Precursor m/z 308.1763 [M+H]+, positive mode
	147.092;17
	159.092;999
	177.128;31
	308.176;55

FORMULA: C19H21N3O
FRAGMENTS: 159.092 C10H11N2+
GROUPS: amide, benzene ring, pyrazole
SMILES: CCn1nc(CNC(=O)c2cc(C)cc(C)c2)c2ccccc21
INSTRUMENT: Orbitrap ID-X
COLLISION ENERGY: 15% (normalized)
